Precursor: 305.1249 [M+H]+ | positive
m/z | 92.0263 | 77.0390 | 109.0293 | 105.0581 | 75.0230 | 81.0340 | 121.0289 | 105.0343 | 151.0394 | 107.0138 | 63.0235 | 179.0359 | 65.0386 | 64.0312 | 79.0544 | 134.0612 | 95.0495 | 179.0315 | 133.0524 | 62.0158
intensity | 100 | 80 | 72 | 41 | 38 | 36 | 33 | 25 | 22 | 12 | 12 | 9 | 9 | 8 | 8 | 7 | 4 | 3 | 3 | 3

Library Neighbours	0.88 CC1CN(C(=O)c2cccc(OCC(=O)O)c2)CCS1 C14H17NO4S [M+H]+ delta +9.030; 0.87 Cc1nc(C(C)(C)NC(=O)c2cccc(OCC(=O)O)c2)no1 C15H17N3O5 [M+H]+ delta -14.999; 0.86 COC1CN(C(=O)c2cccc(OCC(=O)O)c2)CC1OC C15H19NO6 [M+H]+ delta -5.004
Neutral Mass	304.1172
Candidate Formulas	C9H19F3N4O2S (-1.5 ppm), C14H16N4O4 (+1.5 ppm), C8H21ClN4O6 (+8.8 ppm); 41 CHNOPSFCl formulas within 10 ppm
Formula	C14H16N4O4
Fragments	151.0394 C8H7O3+; 121.0289 C7H5O2+; 105.0581 C7H7N+; 105.0343 C7H5O+; 92.0263 C4H2N3+; 77.0390 C6H5+; 75.0230 C6H3+; 63.0235 C5H3+
Smiles	CN(Cc1cn(C)nn1)C(=O)c1cccc(OCC(=O)O)c1
Name	2-(3-{methyl[(1-methyl-1H-1,2,3-triazol-4-yl)methyl]carbamoyl}phenoxy)acetic acid
Instrument	Bruker timsTOF Pro 2
Collision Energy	60 eV
Ccs	173.6
